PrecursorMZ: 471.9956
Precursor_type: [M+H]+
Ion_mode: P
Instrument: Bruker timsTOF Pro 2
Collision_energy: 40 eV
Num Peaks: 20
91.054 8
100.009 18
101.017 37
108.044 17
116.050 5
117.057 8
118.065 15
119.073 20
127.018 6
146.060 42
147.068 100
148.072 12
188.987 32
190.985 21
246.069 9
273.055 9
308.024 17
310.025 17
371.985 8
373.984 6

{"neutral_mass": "470.9881", "candidate_formulas": "C18H15Cl2N3O4S2 (+0.5 ppm), C16H8ClF6N3O3S (+0.9 ppm), C9H15Cl2F4N3O8S (-2.1 ppm); 379 CHNOPSFCl formulas within 10 ppm", "formula": "C18H15Cl2N3O4S2", "rdbe": "12", "smiles": "CC(Oc1ccc(Cl)cc1Cl)C(=O)Nc1ccc(S(=O)(=O)Nc2nccs2)cc1"}
